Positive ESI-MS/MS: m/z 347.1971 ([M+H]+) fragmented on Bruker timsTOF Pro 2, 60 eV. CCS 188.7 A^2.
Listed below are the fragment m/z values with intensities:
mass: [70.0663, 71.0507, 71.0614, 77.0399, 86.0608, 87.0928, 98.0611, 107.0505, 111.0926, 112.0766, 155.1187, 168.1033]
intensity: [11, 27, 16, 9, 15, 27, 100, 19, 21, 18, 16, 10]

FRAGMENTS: 155.1187 C8H15N2O+, 112.0766 C6H10NO+, 111.0926 C6H11N2+, 107.0505 C7H7O+, 98.0611 C5H8NO+, 87.0928 C4H11N2+, 86.0608 C4H8NO+, 71.0507 C4H7O+
DIAGNOSTIC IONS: 77.0399 = phenyl
FORMULA: C19H26N2O4
RDBE: 8
GROUPS: amide; benzene ring; piperazine
SMILES: O=C(CCCOc1ccccc1)N1CCN(C(=O)C2CCCO2)CC1
